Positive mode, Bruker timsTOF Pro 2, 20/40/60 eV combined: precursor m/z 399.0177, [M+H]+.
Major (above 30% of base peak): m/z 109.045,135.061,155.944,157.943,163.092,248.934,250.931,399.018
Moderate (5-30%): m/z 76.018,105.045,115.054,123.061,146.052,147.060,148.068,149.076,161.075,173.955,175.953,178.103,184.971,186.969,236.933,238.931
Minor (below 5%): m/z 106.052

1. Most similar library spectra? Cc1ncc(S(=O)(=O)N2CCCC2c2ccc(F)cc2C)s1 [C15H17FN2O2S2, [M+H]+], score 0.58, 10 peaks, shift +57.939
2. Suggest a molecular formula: C16H16BrFN2O2S
3. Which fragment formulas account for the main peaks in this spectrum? 163.092 C11H12F+, 155.944 C5H3BrN+, 135.061 C9H8F+
4. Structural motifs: sulfonamide; benzene ring; pyridine; pyrrolidine; aryl fluoride; aryl bromide
5. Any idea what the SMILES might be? CC1(c2ccc(F)cc2)CCN(S(=O)(=O)c2ncccc2Br)C1
